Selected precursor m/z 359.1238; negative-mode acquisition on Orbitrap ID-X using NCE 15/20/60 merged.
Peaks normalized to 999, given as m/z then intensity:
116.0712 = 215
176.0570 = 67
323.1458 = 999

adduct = [M+Cl]-
formula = C13H20N6O4
fragments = 323.1458 C13H19N6O4-; 176.0570 C7H6N5O-; 116.0712 C5H10NO2-
groups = ester; primary amine; imidazole; pyrimidine
name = Valacyclovir
smiles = CC(C)C(N)C(=O)OCCOCn1cnc2c(=O)nc(N)[nH]c21
